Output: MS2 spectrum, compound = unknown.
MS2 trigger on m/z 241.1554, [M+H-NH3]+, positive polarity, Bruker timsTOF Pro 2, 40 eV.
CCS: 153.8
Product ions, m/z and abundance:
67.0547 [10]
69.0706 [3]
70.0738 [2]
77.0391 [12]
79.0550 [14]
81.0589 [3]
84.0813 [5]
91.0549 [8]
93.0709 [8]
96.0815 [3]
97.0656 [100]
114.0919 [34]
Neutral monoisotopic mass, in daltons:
257.1739
Elemental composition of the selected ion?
C12H21N2O3+
List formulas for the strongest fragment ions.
114.0919 C6H12NO+, 97.0656 C6H9O+, 79.0550 C6H7+
Which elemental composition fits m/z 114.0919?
C6H12NO+
What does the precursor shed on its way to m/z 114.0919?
C6H9NO2
MolecularFormula:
C12H23N3O3
Sum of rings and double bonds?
3
Detected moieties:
amide; urea
Structural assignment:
CC(C)NC(=O)NC(CC(N)=O)C1CCOCC1
